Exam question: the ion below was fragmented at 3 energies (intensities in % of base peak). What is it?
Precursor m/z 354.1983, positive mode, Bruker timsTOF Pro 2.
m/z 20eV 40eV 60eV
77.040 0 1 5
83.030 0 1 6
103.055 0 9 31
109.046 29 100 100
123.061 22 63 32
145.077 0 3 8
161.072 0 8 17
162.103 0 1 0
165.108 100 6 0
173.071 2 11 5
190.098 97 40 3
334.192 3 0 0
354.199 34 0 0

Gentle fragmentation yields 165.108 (C11H14F+) as the main ion, while stronger fragmentation makes 109.046 (C7H6F+) the main ion.
Which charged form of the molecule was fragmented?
[M+H]+
Key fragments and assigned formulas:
190.098 C10H12N3O+, 173.071 C10H9N2O+, 165.108 C11H14F+, 161.072 C9H9N2O+, 123.061 C8H8F+, 109.046 C7H6F+
Neutral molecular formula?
C21H24FN3O
Give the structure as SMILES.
Cc1cccn2c(=O)cc(CNC(c3ccc(F)cc3)C(C)(C)C)nc12
Name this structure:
2-({[1-(4-fluorophenyl)-2,2-dimethylpropyl]amino}methyl)-9-methyl-4H-pyrido[1,2-a]pyrimidin-4-one
